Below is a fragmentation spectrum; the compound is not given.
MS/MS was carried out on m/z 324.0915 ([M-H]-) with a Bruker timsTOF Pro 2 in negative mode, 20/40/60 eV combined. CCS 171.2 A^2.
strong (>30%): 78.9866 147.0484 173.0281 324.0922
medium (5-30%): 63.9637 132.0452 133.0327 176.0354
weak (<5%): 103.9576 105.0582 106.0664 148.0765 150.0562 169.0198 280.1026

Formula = C15H19NO5S
Smiles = Cc1ccc(NC(=O)CS(=O)(=O)C2CCCC2)cc1C(=O)O
